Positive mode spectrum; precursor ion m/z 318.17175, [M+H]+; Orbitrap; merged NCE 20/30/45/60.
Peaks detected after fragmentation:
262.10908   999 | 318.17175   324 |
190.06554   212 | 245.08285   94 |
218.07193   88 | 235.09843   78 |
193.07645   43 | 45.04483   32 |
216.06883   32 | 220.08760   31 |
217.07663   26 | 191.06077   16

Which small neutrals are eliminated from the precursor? C4H8 (butene) to 262.10908. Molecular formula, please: C19H19N5. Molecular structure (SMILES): CC(C)(C)n1nc(-c2cccc3ccccc23)c2c(N)ncnc21.
